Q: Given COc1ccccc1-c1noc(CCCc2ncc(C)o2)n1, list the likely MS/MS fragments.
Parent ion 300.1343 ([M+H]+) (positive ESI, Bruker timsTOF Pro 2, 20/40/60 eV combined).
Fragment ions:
Masse 96.045 Int. 11 (C5H6NO+)
Masse 96.081 Int. 5 (C6H10N+)
Masse 110.061 Int. 13 (C6H8NO+)
Masse 124.076 Int. 58 (C7H10NO+)
Masse 152.071 Int. 100
Masse 300.135 Int. 4 (C16H18N3O3+)
